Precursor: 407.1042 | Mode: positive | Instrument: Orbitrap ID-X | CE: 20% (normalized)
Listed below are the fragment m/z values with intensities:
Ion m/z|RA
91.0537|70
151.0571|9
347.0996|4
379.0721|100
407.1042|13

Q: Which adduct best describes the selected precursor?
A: [M+H]+
Q: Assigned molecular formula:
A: C20H17F3N2O2S
Q: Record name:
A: BETP
Q: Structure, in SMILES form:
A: c1(-c2cccc(OCc3ccccc3)c2)cc(C(F)(F)F)nc([S+]([O-])CC)n1
